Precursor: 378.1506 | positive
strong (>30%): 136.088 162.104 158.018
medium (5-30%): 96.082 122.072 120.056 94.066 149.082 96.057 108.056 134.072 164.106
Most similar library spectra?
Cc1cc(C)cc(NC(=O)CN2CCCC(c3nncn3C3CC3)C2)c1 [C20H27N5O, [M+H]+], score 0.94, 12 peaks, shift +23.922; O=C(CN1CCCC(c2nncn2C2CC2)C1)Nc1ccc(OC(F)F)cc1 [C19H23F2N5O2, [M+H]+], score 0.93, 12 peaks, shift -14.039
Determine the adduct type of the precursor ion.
[M+H]+
MONOISOTOPIC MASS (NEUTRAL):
377.1419
Which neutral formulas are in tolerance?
C16H20FN7OS (-0.2 ppm), C18H21ClFN5O (+3.9 ppm), C11H29ClN5O3PS (+4.2 ppm), C18H20F5NO2 (+5.0 ppm), C12H22F3N3O7 (+6.2 ppm); 98 CHNOPSFCl formulas within 10 ppm
Molecular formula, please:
C18H21ClFN5O
Elucidated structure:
O=C(CN1CCCC(c2nncn2C2CC2)C1)Nc1cc(Cl)ccc1F
Which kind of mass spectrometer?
Bruker timsTOF Pro 2
Which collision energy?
60 eV
Collision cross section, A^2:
191.7
